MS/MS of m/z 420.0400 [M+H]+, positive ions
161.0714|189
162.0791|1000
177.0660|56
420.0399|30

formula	C16H13ClF3N3O3S
smiles	Cn1c(=O)n(C)c2cc(S(=O)(=O)Nc3cc(C(F)(F)F)ccc3Cl)ccc21
instrument	Bruker timsTOF Pro 2
collision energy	40 eV
ccs	189.7
